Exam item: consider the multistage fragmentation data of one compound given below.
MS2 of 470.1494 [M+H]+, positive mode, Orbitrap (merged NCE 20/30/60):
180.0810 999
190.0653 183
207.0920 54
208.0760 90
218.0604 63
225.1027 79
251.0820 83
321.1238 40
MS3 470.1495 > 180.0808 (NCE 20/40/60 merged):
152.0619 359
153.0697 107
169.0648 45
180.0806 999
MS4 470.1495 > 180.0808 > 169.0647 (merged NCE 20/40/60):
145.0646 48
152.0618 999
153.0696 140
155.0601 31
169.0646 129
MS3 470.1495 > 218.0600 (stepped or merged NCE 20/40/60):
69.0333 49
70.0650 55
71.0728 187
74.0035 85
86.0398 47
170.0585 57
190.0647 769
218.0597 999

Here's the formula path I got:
C22H21F5N3O3+ -(C9H11F5N2O3)-> C13H10N+
C22H21F5N3O3+ -(C7H13F5N2O2)-> C15H8NO+
- Determine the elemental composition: C22H20F5N3O3
- What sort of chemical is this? Benzazepines / Dibenzazepines
- Candidate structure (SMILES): FC(F)(F)C(F)(F)CNC(=O)C(C)(C)C(=O)NC1C(=O)Nc2ccccc2-c2ccccc21
